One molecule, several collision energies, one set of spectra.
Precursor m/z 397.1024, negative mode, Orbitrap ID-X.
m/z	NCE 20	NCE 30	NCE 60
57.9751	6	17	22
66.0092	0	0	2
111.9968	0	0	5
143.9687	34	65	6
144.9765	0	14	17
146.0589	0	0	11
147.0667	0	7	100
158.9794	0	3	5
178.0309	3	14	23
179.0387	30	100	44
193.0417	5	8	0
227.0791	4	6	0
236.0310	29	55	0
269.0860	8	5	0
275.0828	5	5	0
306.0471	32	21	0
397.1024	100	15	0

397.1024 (C17H17N8S2-) is most intense at low collision energy but is overtaken by 147.0667 (C7H7N4-) at high collision energy.
{"adduct": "[M-H]-", "fragments": "306.0471 C10H10N8S2-; 236.0310 C10H10N3S2-; 179.0387 C7H7N4S-; 178.0309 C7H6N4S-; 147.0667 C7H7N4-; 146.0589 C7H6N4-; 144.9765 C3H3N3S2-; 143.9687 C3H2N3S2-", "formula": "C17H18N8S2", "smiles": "Cc1cc(C)n2nc(SCc3nnc(SCc4ccccc4)n3N)nc2n1"}
